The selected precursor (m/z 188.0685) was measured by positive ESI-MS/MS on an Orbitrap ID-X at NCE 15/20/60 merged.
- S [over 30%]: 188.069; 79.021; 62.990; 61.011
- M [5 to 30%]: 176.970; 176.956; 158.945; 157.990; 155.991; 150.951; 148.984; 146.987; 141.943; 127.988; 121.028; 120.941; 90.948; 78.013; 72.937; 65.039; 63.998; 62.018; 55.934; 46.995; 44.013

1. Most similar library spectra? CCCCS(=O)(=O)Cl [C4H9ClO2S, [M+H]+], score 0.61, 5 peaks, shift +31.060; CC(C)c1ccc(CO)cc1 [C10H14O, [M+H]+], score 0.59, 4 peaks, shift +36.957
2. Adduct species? [M+Na]+
3. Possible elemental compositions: C9H11NO2 (+1.8 ppm)
4. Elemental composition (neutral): C9H11NO2
5. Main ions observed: 121.028 C7H5O2+, 65.039 C5H5+, 44.013 CH2NO+
6. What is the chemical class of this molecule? Benzene and substituted derivatives / Benzoic acids and derivatives
7. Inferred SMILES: CCOc1ccccc1C(N)=O
8. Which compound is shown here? 2-ETHOXYBENZAMIDE
